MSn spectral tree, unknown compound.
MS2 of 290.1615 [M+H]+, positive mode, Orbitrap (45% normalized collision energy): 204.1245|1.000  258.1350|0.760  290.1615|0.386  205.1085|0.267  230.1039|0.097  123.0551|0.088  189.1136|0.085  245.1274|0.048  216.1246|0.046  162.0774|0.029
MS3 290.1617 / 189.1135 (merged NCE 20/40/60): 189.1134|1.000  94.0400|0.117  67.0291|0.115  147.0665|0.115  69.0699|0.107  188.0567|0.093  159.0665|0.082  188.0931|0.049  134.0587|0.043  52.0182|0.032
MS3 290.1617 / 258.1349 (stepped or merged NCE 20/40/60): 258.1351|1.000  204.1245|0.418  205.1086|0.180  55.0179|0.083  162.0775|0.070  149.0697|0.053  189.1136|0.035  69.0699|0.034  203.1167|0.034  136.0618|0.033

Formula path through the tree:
C14H20N5O2+, minus C4H7NO2 gives C10H13N4+
C14H20N5O2+, minus CH4O gives C13H16N5O+
1. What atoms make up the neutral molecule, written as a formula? C14H19N5O2
2. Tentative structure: COCCc1nc(-c2cnc(C3CCCC3)nc2N)no1
